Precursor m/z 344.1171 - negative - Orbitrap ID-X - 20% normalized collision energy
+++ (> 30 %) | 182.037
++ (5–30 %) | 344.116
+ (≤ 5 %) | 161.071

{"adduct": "[M-H]-", "neutral_mass": "345.1244", "candidate_formulas": "C18H20ClN3O2 (-0.1 ppm), C17H20N3O3P (+0.4 ppm), C16H19N5O2S (-4.5 ppm); 29 CHNOPSFCl formulas within 5 ppm", "formula": "C18H20ClN3O2", "groups": "amide; benzene ring; aryl chloride", "smiles": "Cn1nc2c(cc1=O)CC(NC(=O)CCc1cccc(Cl)c1)CC2"}
